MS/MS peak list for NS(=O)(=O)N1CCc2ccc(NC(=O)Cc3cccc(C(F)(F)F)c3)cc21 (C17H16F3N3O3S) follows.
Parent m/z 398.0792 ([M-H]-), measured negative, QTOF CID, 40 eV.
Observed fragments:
m/z 77.9665 (999) NO2S-;
m/z 78.9741 (43) HNO2S-;
m/z 79.9814 (30) H2NO2S-;
m/z 133.0768 (64) C8H9N2-;
m/z 159.0432 (129) C8H6F3-;
m/z 159.0566 (43) C9H7N2O-;
m/z 185.0224 (385) C9H4F3O-;
m/z 212.0493 (75) C8H10N3O2S-
Collision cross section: 182.4
